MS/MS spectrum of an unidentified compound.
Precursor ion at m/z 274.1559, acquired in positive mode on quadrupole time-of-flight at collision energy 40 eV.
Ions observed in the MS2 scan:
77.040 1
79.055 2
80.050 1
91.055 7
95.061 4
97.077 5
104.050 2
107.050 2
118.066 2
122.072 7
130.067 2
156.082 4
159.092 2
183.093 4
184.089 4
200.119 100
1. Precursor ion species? [M+H]+
2. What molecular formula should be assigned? C15H19N3O2
3. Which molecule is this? N-(1,3-dimethyl-1H-pyrazol-5-yl)-2-ethoxy-2-phenylacetamide
4. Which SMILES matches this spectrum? CCOC(C(=O)Nc1cc(C)nn1C)c1ccccc1
